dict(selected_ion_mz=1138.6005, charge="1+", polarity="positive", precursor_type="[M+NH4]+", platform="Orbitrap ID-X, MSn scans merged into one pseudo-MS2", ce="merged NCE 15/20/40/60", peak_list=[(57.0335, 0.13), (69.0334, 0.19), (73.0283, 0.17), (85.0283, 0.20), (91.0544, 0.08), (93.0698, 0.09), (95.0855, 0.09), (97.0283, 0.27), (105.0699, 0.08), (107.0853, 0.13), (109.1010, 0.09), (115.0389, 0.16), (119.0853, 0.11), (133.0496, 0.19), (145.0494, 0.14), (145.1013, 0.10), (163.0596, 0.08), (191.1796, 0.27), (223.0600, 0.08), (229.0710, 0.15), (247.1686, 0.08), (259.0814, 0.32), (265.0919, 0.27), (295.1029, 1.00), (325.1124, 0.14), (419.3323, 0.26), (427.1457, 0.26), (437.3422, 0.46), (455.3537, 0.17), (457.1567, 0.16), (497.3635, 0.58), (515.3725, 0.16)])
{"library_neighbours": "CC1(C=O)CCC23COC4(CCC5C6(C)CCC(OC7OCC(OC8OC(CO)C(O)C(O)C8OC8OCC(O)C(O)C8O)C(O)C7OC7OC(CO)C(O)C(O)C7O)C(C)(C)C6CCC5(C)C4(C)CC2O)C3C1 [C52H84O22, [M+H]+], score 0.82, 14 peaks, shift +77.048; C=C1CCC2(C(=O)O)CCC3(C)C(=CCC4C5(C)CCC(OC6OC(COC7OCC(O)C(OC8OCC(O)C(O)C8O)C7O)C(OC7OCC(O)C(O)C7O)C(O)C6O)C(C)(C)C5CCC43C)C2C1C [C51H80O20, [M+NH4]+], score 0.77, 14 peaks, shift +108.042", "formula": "C54H88O24", "class": "Lipids and lipid-like molecules > Prenol lipids > Triterpenoids", "np_class": "Terpenoids / Triterpenoids / Oleanane triterpenoids", "groups": "ester, alcohol, glycoside", "smiles": "CC(=O)OC1CC(C)(C)CC2C13C(O)CC1(C)C4(C)CCC5C(C)(C)C(OC6OCC(OC7OC(CO)C(O)C(O)C7OC7OCC(O)C(O)C7O)C(O)C6OC6OC(CO)C(O)C(O)C6O)CCC5(C)C4CCC21OC3O", "reported_from": "Anagallis arvensis"}
